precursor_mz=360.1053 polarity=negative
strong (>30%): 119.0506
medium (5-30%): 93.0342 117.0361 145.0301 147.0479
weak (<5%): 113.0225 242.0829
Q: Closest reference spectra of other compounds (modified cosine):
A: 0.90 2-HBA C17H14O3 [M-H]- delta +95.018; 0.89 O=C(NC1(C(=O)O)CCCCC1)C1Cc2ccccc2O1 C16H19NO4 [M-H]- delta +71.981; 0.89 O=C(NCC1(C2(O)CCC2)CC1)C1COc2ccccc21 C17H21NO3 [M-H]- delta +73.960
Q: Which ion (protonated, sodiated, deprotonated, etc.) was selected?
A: [M-H]-
Q: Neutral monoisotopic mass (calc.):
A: 361.1126
Q: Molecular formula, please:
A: C19H17F2NO4
Q: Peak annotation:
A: 145.0301 C9H5O2-, 119.0506 C8H7O-, 93.0342 C6H5O-
Q: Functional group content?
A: carboxylic acid; amide; benzene ring; aryl fluoride
Q: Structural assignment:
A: O=C(O)CCN(Cc1ccc(F)c(F)c1)C(=O)C1Cc2ccccc2O1
Q: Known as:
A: 3-{N-[(3,4-difluorophenyl)methyl]-1-(2,3-dihydro-1-benzofuran-2-yl)formamido}propanoic acid
Q: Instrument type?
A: Bruker timsTOF Pro 2
Q: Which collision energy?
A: 60 eV
Q: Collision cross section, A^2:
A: 194.6
